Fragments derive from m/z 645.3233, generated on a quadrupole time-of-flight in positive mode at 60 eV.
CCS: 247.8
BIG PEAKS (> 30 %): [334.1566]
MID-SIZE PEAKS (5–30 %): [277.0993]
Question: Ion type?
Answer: [2M+Na]+
Question: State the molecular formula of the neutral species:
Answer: C15H25N3O2S
